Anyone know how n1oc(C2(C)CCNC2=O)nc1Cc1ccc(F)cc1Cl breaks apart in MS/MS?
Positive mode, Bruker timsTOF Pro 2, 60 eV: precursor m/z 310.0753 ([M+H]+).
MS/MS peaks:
strong (>30%): 107.0294 [C7H4F+] 143.0063 [C7H5ClF+]
medium (5-30%): 83.0292 108.0370 [C7H5F+] 116.9906
weak (<5%): 122.9993 [C7H4Cl+] 150.0592 [C8H7FN2+]
